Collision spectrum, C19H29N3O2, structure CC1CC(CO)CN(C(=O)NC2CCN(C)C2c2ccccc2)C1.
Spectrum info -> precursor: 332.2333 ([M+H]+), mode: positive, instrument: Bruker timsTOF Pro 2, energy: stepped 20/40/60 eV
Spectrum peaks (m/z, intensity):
strong (>30%): 203.118 332.234 130.123
medium (5-30%): 160.112 95.086 112.113 156.102 129.070
CCS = 185.9
